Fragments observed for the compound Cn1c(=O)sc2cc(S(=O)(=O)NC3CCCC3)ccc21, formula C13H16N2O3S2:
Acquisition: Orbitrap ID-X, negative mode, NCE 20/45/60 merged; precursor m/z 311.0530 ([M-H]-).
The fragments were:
(63.9619,28);(64.9698,12);(138.0378,2);(148.0433,5);(164.0043,5);(164.0177,2);(164.9883,3);(174.9965,7)
(176.0170,3);(183.0115,2);(195.9526,4);(203.0278,7);(232.0669,12);(242.9897,6);(311.0531,100)
